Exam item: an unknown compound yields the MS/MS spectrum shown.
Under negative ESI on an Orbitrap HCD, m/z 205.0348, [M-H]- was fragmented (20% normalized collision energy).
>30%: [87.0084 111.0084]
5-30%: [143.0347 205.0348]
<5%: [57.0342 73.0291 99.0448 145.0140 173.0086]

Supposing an [M-H]- ion, M works out to 205.0348 + 1.0073 = 206.0421 Da.
Mass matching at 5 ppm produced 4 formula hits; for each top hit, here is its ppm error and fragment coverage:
C8H9ClF2N2 -0.8 ppm, 0%
C6H5F3N4O +2.6 ppm, 1%
C7H10O7 -2.8 ppm, 100%
C8H11FO3S +3.8 ppm, 86%
The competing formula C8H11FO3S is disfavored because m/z 143.0347, explained by C7H10O7 as C6H7O4-, is not a subformula ion of it.
The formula C7H10O7 best accounts for the observed fragments, at -2.8 ppm and RDBE 3.
Given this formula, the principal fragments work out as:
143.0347 C6H7O4-, loss of CH2O3
111.0084 C5H3O3-, loss of C2H6O4
87.0084 C3H3O3-, loss of C4H6O4
Which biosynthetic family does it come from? Fatty acids / Fatty Acids and Conjugates / Hydroxy fatty acids
Which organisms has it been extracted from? Citrus trifoliata
Thus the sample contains 3-Hydroxy-3-(methoxycarbonyl)pentanedioic acid (C7H10O7), drawn as COC(=O)C(O)(CC(=O)O)CC(=O)O.
